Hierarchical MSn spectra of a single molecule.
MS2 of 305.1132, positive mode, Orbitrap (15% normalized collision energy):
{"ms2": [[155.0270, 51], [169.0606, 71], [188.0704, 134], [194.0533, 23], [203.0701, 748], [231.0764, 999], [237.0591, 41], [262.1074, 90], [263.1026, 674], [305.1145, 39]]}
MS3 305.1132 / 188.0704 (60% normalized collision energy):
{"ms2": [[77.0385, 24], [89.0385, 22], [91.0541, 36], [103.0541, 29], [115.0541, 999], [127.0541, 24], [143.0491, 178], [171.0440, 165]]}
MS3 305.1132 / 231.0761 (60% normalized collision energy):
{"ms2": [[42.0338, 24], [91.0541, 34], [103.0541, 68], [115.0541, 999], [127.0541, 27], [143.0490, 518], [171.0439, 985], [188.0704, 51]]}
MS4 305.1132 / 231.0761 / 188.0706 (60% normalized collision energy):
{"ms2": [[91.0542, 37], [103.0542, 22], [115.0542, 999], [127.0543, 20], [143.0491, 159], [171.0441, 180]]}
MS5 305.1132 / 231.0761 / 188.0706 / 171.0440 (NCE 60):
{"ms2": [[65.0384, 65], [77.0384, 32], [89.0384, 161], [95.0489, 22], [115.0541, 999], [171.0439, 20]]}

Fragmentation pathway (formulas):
C15H17N2O5+, minus C4H7NO3 gives C11H10NO2+
C15H17N2O5+, minus C3H6O2 gives C12H11N2O3+, minus CHNO gives C11H10NO2+, minus H3N gives C11H7O2+
Q: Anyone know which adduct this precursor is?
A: [M+H]+
Q: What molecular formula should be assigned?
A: C15H16N2O5
Q: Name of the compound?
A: (Chimeric precursor selection)
Q: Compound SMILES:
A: COC(=O)C1C2c3ccccc3OC1(C)NC(=O)N2C(C)=O
